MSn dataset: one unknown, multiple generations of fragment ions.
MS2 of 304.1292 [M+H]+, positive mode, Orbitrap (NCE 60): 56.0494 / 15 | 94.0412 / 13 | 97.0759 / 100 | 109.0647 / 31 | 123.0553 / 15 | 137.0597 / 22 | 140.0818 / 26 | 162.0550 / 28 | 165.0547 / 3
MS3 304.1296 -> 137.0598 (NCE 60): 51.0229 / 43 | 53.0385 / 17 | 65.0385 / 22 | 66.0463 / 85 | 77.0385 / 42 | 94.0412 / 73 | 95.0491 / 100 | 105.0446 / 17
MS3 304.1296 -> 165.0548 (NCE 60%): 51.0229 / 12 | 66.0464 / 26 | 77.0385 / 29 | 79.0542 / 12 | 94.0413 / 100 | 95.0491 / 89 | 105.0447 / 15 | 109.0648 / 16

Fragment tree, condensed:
C15H18N3O4+ -(C7H9N3O2)-> C8H9O2+
C15H18N3O4+ -(C6H9N3O)-> C9H9O3+
Molecular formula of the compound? C15H17N3O4
Top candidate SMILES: COc1ccc(C(NC(=O)c2cc(C)nn2C)C(=O)O)cc1
